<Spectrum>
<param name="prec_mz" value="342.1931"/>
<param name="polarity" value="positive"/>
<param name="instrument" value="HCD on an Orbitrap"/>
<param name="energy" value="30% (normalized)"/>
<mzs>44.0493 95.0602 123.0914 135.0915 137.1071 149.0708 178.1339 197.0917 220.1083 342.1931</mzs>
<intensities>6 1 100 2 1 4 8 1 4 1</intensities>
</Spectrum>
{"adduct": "[M+H]+", "formula": "C18H23N5O2", "groups": "amide, tertiary amine, benzene ring, imidazole", "smiles": "CCn1cnc2c1CCN(C(C)C(=O)Nc1ccc(C(N)=O)cc1)C2"}
